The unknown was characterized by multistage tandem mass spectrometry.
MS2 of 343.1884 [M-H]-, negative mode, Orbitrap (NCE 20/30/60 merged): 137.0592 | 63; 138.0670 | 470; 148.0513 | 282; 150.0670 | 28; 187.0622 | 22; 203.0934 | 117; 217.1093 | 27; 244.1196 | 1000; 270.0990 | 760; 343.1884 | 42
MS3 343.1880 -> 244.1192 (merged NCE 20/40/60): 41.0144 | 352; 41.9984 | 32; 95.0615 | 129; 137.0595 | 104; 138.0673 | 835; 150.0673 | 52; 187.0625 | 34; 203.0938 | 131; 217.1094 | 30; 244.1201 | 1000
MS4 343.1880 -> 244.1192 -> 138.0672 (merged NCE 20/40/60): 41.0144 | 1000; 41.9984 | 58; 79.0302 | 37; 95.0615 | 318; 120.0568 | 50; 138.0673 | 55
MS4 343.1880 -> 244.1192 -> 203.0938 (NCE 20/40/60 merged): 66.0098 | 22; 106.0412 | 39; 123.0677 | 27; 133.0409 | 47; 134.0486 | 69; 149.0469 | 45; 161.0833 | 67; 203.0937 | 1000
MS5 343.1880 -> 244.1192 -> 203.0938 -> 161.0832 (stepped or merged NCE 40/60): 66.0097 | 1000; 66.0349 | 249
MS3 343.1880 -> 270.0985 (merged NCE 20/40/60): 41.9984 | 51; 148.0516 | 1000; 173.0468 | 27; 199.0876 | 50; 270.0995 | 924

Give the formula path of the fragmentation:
C17H23N6O2- -(C5H9NO)-> C12H14N5O- -(C2H3N)-> C10H11N4O- -(C2H2O)-> C8H9N4-
C17H23N6O2- -(C4H11N)-> C13H12N5O2-
FORMULA	C17H24N6O2
SMILES	Cc1nc(-n2nc(C3CC3)cc2NC(=O)NC(C)(C)C)[nH]c(=O)c1C
